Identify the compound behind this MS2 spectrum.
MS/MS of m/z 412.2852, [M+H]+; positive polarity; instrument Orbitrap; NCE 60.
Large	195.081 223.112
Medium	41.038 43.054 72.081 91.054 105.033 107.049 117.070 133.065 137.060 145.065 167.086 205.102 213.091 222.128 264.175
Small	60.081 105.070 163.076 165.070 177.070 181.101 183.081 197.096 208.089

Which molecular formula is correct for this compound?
C26H37NO3
What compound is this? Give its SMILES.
N(CCC(c1ccccc1)c1cc(CO)ccc1OC(=O)C(C)C)(C(C)C)C(C)C
Known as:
Fesoterodine
